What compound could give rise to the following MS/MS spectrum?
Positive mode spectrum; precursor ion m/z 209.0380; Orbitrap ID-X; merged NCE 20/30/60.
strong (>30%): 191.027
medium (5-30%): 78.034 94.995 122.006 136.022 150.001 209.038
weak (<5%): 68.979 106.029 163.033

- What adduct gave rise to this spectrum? [M+H]+
- Predicted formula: C9H8N2O2S
- functional_groups: carboxylic acid, thiazole
- Write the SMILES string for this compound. Cc1nc(-c2c[nH]cc2C(=O)O)cs1
- Title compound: 4-(2-methyl-1,3-thiazol-4-yl)-1H-pyrrole-3-carboxylic acid
